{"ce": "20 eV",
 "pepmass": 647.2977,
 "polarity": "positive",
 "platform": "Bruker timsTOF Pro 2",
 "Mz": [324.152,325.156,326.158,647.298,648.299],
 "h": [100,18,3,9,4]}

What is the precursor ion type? [2M+H]+
Which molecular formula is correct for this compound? C16H19F2N3O2
